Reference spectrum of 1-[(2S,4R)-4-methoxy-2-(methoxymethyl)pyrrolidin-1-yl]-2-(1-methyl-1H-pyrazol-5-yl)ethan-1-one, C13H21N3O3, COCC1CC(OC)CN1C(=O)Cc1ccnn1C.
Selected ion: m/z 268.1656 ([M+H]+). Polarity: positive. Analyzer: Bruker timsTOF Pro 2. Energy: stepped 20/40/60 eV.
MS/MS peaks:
over 30%	82.0653, 95.0607, 114.0916, 146.1180, 236.1400, 268.1662
5 to 30%	80.0498, 123.0559, 204.1133
CCS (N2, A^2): 163.1
